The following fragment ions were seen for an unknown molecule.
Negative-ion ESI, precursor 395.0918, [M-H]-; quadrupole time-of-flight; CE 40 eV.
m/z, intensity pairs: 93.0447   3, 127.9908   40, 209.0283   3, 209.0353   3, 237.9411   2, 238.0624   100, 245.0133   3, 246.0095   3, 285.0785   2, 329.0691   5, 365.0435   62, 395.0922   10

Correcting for [M-H]-, the parent compound comes out at 395.0918 + 1.0073 = 396.0991 Da.
formula_candidates=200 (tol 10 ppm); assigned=C20H17ClN4O3; error=+0.4 ppm; rdbe=14
Diagnostic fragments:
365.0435 C18H10ClN4O3-, loss of C2H6
238.0624 C13H8N3O2-, loss of C7H8ClNO
209.0353 C12H5N2O2-, loss of C8H11ClN2O
127.9908 C5H3ClNO-, loss of C15H13N3O2
93.0447 C5H5N2-, loss of C15H11ClN2O3
Correct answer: CCOc1ncc(C(=O)Nc2cccc(C(=O)Nc3ccccn3)c2)cc1Cl with formula C20H17ClN4O3
